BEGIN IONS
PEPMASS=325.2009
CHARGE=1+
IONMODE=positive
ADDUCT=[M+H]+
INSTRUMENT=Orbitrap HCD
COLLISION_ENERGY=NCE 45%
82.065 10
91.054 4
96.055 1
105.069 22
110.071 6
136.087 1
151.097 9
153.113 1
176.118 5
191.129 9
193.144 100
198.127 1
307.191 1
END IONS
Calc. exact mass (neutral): 324.1950. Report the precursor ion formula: C19H25N4O+. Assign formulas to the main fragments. 193.144 C10H17N4+, 105.069 C8H9+, 82.065 C5H8N+. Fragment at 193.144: C10H17N4+. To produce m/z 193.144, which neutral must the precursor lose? C9H8O. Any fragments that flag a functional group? 91.054 = benzyl/tropylium. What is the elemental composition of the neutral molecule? C19H24N4O. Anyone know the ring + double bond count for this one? 10. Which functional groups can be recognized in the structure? amide, benzene ring, piperidine. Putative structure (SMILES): O=C(CCc1ccccc1)N1CCC(c2nncn2C2CC2)CC1. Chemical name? 1-[4-(4-cyclopropyl-4H-1,2,4-triazol-3-yl)piperidin-1-yl]-3-phenylpropan-1-one.
